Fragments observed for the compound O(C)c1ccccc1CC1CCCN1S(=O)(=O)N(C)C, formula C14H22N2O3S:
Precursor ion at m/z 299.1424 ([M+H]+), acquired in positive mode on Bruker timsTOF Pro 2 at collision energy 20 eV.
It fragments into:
+++ 30-100%: 121.065 [C8H9O+]. ++ 5-30%: 137.038	175.112 [C12H15O+]	190.123 [C12H16NO+]	191.085 [C7H15N2O2S+]	254.085 [C12H16NO3S+]	299.143 [C14H23N2O3S+]. + 0-5%: 91.055 [C7H7+]	108.012 [C2H6NO2S+]	125.039	128.063 [C10H8+]	160.113 [C11H14N+].
CCS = 159.1
